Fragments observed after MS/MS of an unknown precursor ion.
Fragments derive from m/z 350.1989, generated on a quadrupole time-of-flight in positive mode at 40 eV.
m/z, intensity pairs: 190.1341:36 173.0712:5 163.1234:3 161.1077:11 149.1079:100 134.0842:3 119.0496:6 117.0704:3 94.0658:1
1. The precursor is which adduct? [M+H]+
2. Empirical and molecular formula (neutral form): C20H23N5O
3. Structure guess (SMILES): Cc1ccc(-c2nnc(CN3CCc4c(nc(C5CC5)n4C)C3)o2)cc1
